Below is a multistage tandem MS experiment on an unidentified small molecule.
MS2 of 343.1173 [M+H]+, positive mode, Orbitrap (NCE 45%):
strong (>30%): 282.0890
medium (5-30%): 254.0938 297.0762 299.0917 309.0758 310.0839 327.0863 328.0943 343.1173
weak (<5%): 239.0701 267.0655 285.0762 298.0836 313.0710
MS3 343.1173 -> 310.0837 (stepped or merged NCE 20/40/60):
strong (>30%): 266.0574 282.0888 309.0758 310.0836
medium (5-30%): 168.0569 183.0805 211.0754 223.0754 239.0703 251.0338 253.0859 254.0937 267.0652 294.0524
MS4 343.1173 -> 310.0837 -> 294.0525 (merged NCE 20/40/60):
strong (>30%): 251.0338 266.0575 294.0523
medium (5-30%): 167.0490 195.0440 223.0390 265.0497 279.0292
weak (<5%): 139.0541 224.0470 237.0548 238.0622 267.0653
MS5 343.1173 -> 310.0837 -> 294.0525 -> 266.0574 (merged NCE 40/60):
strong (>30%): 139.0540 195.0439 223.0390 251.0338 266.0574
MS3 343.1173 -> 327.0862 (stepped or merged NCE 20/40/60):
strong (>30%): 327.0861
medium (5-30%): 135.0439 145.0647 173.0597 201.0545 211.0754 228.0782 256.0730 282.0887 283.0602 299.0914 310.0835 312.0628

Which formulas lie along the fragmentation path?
C19H19O6+ -(CH5O)-> C18H14O5+ -(CH4)-> C17H10O5+ -(CO)-> C16H10O4+
C19H19O6+ -(CH4)-> C18H15O6+
Formula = C19H18O6
Np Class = Shikimates and Phenylpropanoids; Flavonoids
Smiles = O(C)c1ccc(-c2oc3cc(OC)cc(OC)c3c(=O)c2OC)cc1
Name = Tetramethylkaempferol
Main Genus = Kaempferia
